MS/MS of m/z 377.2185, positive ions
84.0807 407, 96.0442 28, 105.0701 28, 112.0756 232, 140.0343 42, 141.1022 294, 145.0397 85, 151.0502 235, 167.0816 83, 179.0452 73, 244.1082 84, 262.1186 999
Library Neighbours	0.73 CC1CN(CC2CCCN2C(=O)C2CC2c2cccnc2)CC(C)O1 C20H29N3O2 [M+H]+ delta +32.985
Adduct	[M+H]+
Formula	C19H28N4O4
Groups	amide, tertiary amine, pyridine, morpholine, pyrrolidine
Smiles	CC1CN(CC2CCCN2C(=O)CNC(=O)c2ncccc2O)CC(C)O1
Instrument	Orbitrap ID-X
Collision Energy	NCE 45
